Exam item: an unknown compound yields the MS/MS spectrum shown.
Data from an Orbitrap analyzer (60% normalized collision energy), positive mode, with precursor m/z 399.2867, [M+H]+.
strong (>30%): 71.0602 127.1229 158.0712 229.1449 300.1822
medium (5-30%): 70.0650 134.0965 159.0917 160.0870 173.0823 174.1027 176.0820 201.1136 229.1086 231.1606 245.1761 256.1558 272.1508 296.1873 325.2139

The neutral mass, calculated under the [M+H]+ assumption, is 399.2867 - 1.0073 = 398.2794 Da.
14 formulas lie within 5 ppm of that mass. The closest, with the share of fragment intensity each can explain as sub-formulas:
C22H34N6O 0.0 ppm, 100%
C14H36ClFN10 -0.7 ppm, 42%
C22H42N2S2 +1.2 ppm, 37%
Highest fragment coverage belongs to C22H34N6O, which deviates by 0.0 ppm and has RDBE 9.
Identify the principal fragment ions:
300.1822 C16H22N5O+, loss of C6H13N
272.1508 C14H18N5O+, loss of C8H17N
231.1606 C13H19N4+, loss of C9H16N2O
229.1449 C13H17N4+, loss of C9H18N2O
229.1086 C12H13N4O+, loss of C10H22N2
173.0823 C9H9N4+, loss of C13H26N2O
160.0870 C9H10N3+, loss of C13H25N3O
158.0712 C9H8N3+, loss of C13H27N3O
127.1229 C7H15N2+, loss of C15H20N4O
Product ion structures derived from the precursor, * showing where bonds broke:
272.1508 *N(*)C(=O)c1nc(N(CC)CC)c2c(C)cc(C)nc2n1
231.1606 *c1nc(N(CC)CC)c2c(C)cc(C)nc2n1
229.1449 *c1nc(N(CC)CC)c2c(C)cc(C)nc2n1
160.0870 *c1nc(*)c2c(C)cc(C)nc2n1
The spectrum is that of N,N-DIETHYL-5,7-DIMETHYL-2-[4-(2-METHYLPROPYL)PIPERAZINE-1-CARBONYL]PYRIDO[2,3-D]PYRIMIDIN-4-AMINE, C22H34N6O, SMILES CCN(CC)c1nc(C(=O)N2CCN(CC(C)C)CC2)nc2nc(C)cc(C)c12.
